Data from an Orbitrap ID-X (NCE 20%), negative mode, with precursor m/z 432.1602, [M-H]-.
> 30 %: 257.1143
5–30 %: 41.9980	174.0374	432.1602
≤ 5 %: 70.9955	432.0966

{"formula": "C22H23N7OS", "smiles": "Cc1cc(C)n(-c2cc(NCCNC(=O)c3sc(-c4ccccc4)nc3C)ncn2)n1"}
